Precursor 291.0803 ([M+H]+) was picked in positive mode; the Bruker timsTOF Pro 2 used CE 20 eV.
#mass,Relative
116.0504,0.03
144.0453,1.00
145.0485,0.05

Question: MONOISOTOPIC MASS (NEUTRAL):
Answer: 290.0725
Question: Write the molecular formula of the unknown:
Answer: C14H14N2O3S
Question: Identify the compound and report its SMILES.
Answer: O=C(NC1(C(=O)O)CCSC1)c1cccc2[nH]ccc12
Question: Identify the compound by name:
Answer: 3-(1H-indole-4-amido)thiolane-3-carboxylic acid
